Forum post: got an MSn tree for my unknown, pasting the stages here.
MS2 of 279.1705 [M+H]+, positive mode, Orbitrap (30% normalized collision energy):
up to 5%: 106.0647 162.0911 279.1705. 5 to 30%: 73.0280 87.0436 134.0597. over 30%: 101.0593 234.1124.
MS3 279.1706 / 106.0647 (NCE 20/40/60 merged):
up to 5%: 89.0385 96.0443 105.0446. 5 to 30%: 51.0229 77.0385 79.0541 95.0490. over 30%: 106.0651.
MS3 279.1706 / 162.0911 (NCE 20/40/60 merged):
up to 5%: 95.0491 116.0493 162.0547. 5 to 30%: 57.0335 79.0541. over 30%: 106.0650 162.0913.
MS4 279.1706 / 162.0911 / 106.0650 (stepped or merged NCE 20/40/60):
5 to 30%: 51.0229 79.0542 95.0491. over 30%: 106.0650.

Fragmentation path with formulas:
C15H23N2O3+, minus C8H15NO3 gives C7H8N+
C15H23N2O3+, minus C5H11NO2 gives C10H12NO+, minus C3H4O gives C7H8N+
1. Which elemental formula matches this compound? C15H22N2O3
2. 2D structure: CCNCc1ccccc1NC(=O)C1OCCOC1C
3. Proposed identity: rac-(2R,3R)-N-{2-[(ethylamino)methyl]phenyl}-3-methyl-1,4-dioxane-2-carboxamide
